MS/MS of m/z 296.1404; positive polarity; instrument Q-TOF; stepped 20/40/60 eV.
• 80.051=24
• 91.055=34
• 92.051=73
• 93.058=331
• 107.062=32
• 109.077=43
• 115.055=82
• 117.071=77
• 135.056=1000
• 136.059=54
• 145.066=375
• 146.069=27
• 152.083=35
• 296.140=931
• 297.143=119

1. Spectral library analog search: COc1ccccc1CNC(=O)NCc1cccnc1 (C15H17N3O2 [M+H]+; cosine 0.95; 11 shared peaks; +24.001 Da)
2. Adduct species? [M+H]+
3. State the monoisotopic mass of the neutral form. 295.1321
4. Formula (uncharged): C17H17N3O2
5. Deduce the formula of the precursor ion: C17H18N3O2+
6. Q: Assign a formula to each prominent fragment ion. 152.083 C7H10N3O+; 145.066 C10H9O+; 135.056 C7H7N2O+; 117.071 C9H9+; 115.055 C9H7+; 109.077 C6H9N2+; 93.058 C6H7N+; 92.051 C6H6N+
7. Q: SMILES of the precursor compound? c1cccc2oc(C(C)NC(=O)NCc3cccnc3)cc12
